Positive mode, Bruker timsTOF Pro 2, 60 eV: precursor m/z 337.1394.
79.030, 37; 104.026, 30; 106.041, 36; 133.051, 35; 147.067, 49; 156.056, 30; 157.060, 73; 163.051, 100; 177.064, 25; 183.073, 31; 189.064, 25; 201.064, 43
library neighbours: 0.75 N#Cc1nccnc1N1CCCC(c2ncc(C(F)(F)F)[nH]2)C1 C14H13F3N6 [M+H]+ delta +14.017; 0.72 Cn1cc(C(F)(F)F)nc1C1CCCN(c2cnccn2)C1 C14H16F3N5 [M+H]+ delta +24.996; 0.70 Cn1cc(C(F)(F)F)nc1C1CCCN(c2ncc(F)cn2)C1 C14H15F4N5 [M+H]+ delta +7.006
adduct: [M+H]+
formula: C15H15F3N6
fragments: 201.064 C9H8F3N2+, 183.073 C9H9F2N2+, 156.056 C9H6N3+, 147.067 C7H7N4+, 133.051 C6H5N4+, 106.041 C5H4N3+, 104.026 C5H2N3+, 79.030 C4H3N2+
smiles: FC(F)(F)c1cn(C)c(C2CCCN(c3nccnc3C#N)C2)n1
